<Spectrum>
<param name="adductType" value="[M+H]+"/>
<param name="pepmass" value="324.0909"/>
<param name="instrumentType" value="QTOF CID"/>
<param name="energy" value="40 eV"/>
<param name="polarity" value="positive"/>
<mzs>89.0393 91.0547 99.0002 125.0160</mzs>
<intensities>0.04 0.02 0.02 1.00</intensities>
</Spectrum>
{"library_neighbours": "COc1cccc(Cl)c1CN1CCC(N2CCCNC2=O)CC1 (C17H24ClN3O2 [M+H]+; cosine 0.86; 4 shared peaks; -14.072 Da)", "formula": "C18H14ClN3O", "fragments": "125.0160 C7H6Cl+, 89.0393 C7H5+", "groups": "nitrile, benzene ring, aryl chloride", "smiles": "N#Cc1nc(Cc2ccccc2)oc1NCc1ccccc1Cl", "name": "2-benzyl-5-[(2-chlorobenzyl)amino]-1,3-oxazole-4-carbonitrile"}
